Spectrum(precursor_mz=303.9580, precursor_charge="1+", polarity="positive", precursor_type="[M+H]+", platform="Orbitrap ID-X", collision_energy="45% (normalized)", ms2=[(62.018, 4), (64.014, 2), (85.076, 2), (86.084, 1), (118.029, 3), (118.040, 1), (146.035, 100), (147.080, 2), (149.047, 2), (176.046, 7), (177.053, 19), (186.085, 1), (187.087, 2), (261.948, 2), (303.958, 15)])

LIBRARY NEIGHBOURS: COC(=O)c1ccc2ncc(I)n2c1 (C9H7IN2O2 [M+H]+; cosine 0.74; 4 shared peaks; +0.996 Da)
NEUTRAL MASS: 302.9505
FORMULA: C8H6IN3O2
PRECURSOR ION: C8H7IN3O2+
NEUTRAL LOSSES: I (an iodine radical) to 177.053, HI (hydrogen iodide) to 176.046
GROUPS: ester, methoxy, pyridine, pyrazole
SMILES: c1nc2n[nH]c(I)c2cc1C(=O)OC
NAME: METHYL 3-IODO-1H-PYRAZOLO[3,4-B]PYRIDINE-5-CARBOXYLATE
